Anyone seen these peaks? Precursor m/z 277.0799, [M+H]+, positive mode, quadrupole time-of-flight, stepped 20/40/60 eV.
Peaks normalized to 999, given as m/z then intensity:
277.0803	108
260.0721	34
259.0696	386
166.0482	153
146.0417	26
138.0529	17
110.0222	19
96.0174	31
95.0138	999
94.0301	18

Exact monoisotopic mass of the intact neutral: 276.0722. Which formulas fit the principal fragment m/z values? 259.0696 C11H10F3N2O2+, 166.0482 C6H7F3NO+. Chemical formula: C11H11F3N2O3. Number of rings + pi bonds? 6. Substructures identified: amide, lactam, furan, trifluoromethyl. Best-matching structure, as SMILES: O=C(NC1CCN(CC(F)(F)F)C1=O)c1ccoc1.
